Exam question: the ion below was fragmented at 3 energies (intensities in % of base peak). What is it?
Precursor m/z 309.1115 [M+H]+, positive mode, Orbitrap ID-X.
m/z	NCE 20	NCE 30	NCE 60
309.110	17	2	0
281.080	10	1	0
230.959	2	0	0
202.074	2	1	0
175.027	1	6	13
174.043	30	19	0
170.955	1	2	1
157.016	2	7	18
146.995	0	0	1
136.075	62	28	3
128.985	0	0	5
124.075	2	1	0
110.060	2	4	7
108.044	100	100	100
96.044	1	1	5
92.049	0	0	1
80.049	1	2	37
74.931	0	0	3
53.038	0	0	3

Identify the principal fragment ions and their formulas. 281.080 C12H14ClN4O2+, 174.043 C6H9ClN3O+, 157.016 C6H6ClN2O+, 136.075 C8H10NO+, 108.044 C6H6NO+, 80.049 C5H6N+. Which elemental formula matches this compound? C14H17ClN4O2. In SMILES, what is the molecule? CCOc1ncccc1CNC(=O)c1nn(CC)cc1Cl. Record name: 4-CHLORO-N-[(2-ETHOXYPYRIDIN-3-YL)METHYL]-1-ETHYL-1H-PYRAZOLE-3-CARBOXAMIDE.
